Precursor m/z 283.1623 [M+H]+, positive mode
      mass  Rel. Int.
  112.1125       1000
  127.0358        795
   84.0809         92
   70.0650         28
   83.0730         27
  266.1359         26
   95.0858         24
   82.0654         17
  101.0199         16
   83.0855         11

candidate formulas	C15H20F2N2O (+2.3 ppm), C18H19FN2 (+6.4 ppm), C9H23ClN6O2 (-7.4 ppm), C8H17F3N8 (+7.8 ppm); 17 CHNOPSFCl formulas within 10 ppm
formula	C15H20F2N2O
fragments	127.0358 C7H5F2+; 112.1125 C7H14N+; 84.0809 C5H10N+
smiles	CC(N)C1CCCN(C(=O)Cc2ccc(F)c(F)c2)C1
instrument	Bruker timsTOF Pro 2
collision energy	40 eV
ccs	163.0
